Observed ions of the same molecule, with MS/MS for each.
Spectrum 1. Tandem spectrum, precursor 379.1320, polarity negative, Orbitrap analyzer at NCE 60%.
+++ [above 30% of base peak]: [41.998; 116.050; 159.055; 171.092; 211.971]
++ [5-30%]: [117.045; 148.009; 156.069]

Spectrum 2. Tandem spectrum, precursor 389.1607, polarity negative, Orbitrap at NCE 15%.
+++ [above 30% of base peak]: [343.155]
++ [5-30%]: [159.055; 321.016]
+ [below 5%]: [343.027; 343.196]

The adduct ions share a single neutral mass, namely 344.1626 from 379.1320 as [M+Cl]-; 344.1625 from 389.1607 as [M+HCOO]-.
FORMULA	C21H20N4O
FRAGMENTS	from the [M+HCOO]- precursor, 343.155 C21H19N4O-; 159.055 C9H7N2O-
SMILES	c1(-c2ccnn2C)ccc(CCNC(=O)c2cc3ccccc3[nH]2)cc1
